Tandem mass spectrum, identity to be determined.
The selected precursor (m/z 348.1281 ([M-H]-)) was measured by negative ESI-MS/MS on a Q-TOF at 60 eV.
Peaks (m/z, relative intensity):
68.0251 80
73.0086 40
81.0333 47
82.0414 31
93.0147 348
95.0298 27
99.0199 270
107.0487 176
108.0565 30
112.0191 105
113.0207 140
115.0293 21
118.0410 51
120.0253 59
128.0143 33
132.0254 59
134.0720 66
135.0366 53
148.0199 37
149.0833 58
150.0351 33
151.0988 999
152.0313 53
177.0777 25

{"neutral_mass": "349.1350", "precursor_ion": "C16H16F2N5O2-", "fragments": "151.0988 C7H11N4-, 134.0720 C7H8N3-, 132.0254 C8H3FN-, 113.0207 C6H3F2-, 107.0487 C7H7O-, 99.0199 C3H3N2O2-, 93.0147 C6H2F-, 68.0251 C2H2N3-", "formula": "C16H17F2N5O2", "rdbe": "10", "groups": "amide, benzene ring, piperidine, aryl fluoride", "smiles": "N1(C(=O)CNC(=O)c2ccc(F)cc2F)CCCCC1c1nc[nH]n1"}
